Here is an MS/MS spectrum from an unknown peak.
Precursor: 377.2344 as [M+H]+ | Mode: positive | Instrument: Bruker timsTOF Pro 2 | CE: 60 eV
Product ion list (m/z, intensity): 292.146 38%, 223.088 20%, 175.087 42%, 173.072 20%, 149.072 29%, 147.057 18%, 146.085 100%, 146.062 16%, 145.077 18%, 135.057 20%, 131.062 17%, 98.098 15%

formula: C23H28N4O
smiles: O=C(c1ccc(N2CCC(N3CCCCC3)C2)nc1)N1CCc2ccccc21
